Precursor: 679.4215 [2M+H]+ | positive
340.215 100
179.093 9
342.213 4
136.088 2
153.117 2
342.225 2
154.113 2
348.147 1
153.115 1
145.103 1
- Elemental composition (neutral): C19H25N5O
- MS2 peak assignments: 340.215 C19H26N5O+; 179.093 C8H11N4O+
- Anyone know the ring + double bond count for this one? 10
- Groups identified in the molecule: urea; benzene ring
- Give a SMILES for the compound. Cc1nc2n(n1)CC(NC(=O)NCC1(C)Cc3ccccc3C1)CC2
- Putative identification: 1-[(2-methyl-2,3-dihydro-1H-inden-2-yl)methyl]-3-{2-methyl-5H,6H,7H,8H-[1,2,4]triazolo[1,5-a]pyridin-6-yl}urea
- Instrument: Bruker timsTOF Pro 2
- Which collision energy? 20/40/60 eV combined
- CCS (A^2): 252.7
